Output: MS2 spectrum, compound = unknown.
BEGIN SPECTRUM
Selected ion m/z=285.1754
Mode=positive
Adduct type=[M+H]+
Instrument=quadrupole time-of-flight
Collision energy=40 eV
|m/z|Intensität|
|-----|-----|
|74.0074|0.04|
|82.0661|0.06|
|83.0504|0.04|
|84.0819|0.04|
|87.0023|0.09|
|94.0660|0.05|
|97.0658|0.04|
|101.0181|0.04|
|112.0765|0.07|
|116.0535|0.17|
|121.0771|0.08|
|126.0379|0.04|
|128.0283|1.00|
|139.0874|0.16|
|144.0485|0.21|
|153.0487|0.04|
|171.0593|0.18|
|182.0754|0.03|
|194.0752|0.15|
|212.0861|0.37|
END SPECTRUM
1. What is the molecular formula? C13H24N4OS
2. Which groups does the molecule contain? alcohol, secondary amine, piperidine
3. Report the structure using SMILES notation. Cc1nsc(N2CCC(CO)(NCC(C)C)CC2)n1
